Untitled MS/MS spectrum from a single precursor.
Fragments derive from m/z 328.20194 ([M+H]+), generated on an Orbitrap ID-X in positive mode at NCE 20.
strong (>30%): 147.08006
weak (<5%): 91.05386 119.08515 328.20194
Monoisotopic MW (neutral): 327.1947. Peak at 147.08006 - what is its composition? C10H11O+. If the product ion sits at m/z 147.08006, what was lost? C9H15N3O. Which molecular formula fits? C19H25N3O2. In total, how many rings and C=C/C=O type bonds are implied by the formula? 9. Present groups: alcohol, secondary amine, benzene ring, pyrazole. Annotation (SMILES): OC1CC(Cn2cccn2)CC1NCc1ccc(OC2CC2)cc1. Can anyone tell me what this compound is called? rac-(1R,2R)-2-{[(4-cyclopropoxyphenyl)methyl]amino}-4-[(1H-pyrazol-1-yl)methyl]cyclopentan-1-ol.
